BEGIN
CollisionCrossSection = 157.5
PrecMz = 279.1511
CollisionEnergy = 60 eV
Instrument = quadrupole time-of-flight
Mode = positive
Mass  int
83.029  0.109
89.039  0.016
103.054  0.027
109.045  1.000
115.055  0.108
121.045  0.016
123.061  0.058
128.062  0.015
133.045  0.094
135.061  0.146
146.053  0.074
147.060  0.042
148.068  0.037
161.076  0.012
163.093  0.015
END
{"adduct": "[M+H]+", "formula": "C15H19FN2O2", "fragments": "146.053 C10H7F+, 135.061 C9H8F+, 133.045 C9H6F+, 115.055 C9H7+, 109.045 C7H6F+", "name": "3-{3-[(4-fluorophenyl)methyl]pyrrolidin-1-yl}-N-methyl-3-oxopropanamide", "smiles": "CNC(=O)CC(=O)N1CCC(Cc2ccc(F)cc2)C1"}
